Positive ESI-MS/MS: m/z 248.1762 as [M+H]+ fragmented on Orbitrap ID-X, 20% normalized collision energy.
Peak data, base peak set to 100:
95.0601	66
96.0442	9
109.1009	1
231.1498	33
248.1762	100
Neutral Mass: 247.1685
Formula: C14H21N3O
Precursor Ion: C14H22N3O+
Rdbe: 6
Class: Organonitrogen compounds / N-arylamides
Smiles: CC(N)C1CCC(C(=O)Nc2ccncc2)CC1
